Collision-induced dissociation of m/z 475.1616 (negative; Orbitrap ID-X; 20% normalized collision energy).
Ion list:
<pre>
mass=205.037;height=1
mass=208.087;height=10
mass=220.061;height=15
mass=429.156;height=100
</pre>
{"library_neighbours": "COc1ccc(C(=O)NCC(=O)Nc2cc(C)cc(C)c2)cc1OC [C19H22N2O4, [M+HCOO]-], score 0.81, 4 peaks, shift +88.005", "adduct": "[M+HCOO]-", "formula": "C24H22N4O4", "groups": "amide, methoxy, benzene ring, imidazole", "smiles": "N(C(=O)CNC(=O)c1ccc(OC)c(OC)c1)c1ccc(-n2cnc3ccccc32)cc1"}
